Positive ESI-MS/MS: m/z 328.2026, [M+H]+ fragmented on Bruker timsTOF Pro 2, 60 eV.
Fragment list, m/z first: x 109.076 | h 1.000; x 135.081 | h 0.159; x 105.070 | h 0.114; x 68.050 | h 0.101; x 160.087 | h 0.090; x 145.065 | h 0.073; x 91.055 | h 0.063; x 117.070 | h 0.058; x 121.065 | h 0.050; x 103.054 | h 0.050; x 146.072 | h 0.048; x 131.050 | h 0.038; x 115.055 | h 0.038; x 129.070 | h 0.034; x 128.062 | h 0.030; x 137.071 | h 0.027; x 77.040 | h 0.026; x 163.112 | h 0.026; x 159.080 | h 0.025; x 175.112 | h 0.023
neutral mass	327.1947
precursor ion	C19H26N3O2+
fragments	135.081 C9H11O+, 109.076 C6H9N2+, 105.070 C8H9+
diagnostic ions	121.065 = methoxybenzyl; 91.055 = benzyl/tropylium
formula	C19H25N3O2
rdbe	9
groups	amide; methoxy; benzene ring; pyrazole
smiles	COc1ccc2c(c1)C(C)CN(C(=O)Cc1c(C)n[nH]c1C)CC2
